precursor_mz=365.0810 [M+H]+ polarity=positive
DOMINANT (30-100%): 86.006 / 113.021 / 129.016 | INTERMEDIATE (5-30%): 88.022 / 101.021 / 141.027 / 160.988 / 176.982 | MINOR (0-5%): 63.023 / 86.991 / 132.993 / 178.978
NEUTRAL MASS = 364.0727
FORMULA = C14H18F2N2O3S2
FRAGMENTS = 160.988 C6H3F2OS+; 88.022 C3H6NS+; 86.006 C3H4NS+
SMILES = CCC(C)NC(=O)C1CSCN1S(=O)(=O)c1ccc(F)cc1F
INSTRUMENT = Bruker timsTOF Pro 2
COLLISION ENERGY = 60 eV
CCS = 174.7
